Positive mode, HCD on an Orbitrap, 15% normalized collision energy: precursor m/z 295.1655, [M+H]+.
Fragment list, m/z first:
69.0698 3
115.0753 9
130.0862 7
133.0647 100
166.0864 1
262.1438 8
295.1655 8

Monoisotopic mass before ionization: 294.1580. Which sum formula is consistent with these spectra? C15H22N2O4. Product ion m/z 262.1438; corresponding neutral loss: H3NO. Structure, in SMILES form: Cc1cc(C)cc(C(=O)NOCCCCCC(=O)NO)c1.
